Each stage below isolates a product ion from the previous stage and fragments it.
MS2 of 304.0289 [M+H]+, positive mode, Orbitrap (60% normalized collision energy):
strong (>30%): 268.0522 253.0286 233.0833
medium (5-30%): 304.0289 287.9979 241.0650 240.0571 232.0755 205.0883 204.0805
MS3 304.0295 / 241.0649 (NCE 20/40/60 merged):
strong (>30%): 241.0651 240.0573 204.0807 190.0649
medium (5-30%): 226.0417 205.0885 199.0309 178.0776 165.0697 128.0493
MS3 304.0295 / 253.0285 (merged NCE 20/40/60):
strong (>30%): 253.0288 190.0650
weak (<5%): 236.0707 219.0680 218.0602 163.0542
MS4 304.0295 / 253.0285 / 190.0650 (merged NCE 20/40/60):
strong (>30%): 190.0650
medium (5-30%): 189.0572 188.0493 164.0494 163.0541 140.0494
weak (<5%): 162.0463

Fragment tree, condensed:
C16H12Cl2NO+, minus CClO gives C15H12ClN+
C16H12Cl2NO+, minus CH4Cl gives C15H8ClNO+
1. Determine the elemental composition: C16H11Cl2NO
2. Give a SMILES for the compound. Cn1c(=O)c(-c2ccc(Cl)cc2)c(Cl)c2ccccc21
